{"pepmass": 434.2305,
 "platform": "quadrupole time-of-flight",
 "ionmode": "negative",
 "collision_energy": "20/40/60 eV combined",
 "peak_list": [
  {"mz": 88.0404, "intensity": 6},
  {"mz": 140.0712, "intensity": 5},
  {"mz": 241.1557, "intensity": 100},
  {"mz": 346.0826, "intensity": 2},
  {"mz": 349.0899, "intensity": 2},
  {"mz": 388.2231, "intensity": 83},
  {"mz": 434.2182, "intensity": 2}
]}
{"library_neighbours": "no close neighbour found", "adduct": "[M+HCOO]-", "candidate_formulas": "C13H33ClFN7O3 (+1.4 ppm), C21H31N3O4 (+2.2 ppm), C17H35F3NO3P (+4.2 ppm), C16H32ClN7O2 (+4.4 ppm); 41 CHNOPSFCl formulas within 10 ppm", "formula": "C21H31N3O4", "fragments": "388.2231 C21H30N3O4-; 241.1557 C12H21N2O3-; 140.0712 C7H10NO2-; 88.0404 C3H6NO2-", "smiles": "COCC(=O)N1CCN(C(=O)NCc2cccc(C)c2)CCC12CCOCC2"}
